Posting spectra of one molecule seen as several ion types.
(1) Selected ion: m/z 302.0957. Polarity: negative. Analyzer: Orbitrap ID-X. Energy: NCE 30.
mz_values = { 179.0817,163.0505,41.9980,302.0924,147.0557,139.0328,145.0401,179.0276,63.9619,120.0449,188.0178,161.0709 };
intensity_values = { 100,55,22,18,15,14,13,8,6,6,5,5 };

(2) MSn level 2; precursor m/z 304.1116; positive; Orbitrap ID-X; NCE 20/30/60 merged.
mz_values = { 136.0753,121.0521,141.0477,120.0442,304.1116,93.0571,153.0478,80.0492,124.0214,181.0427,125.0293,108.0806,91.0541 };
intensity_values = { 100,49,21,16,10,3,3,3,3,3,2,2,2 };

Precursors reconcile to 303.1030 from 302.0957 as [M-H]-, 303.1043 from 304.1116 as [M+H]+.
Question: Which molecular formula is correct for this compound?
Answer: C15H17N3O2S
Question: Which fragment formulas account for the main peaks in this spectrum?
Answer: from the [M-H]- precursor, 179.0817 C9H11N2O2-; 163.0505 C8H7N2O2-; 147.0557 C8H7N2O-; 139.0328 C6H7N2S-; 41.9980 CNO-
Question: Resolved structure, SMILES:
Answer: COc1ccccc1NCC(=O)NN=Cc1sccc1C
